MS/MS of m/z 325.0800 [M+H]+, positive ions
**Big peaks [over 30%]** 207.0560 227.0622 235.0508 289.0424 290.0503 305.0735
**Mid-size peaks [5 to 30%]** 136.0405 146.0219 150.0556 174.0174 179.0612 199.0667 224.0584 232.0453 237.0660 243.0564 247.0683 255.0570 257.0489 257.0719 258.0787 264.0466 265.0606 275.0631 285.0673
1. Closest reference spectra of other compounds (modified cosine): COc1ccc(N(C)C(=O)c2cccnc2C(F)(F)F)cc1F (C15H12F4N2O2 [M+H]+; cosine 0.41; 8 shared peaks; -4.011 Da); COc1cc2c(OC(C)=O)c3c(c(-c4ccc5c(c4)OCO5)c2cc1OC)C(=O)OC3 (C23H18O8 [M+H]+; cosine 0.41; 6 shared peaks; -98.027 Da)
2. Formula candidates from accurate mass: C15H11F3N2O3 (+1.7 ppm), C11H10F2N8S (+3.1 ppm), C10H20ClF2O5P (+6.9 ppm), C8H14F2N8S2 (-7.3 ppm), C11H17ClF4O4 (-7.5 ppm); 90 CHNOPSFCl formulas within 10 ppm
3. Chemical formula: C15H11F3N2O3
4. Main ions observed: 305.0735 C15H11F2N2O3+; 290.0503 C14H8F2N2O3+; 289.0424 C14H7F2N2O3+; 285.0673 C15H10FN2O3+; 235.0508 C14H7N2O2+
5. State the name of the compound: N-(1,3-dioxaindan-5-yl)-N-methyl-2-(trifluoromethyl)pyridine-3-carboxamide
6. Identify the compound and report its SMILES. CN(C(=O)c1cccnc1C(F)(F)F)c1ccc2c(c1)OCO2
7. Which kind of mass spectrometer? Bruker timsTOF Pro 2
8. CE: 40 eV
9. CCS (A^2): 164.9
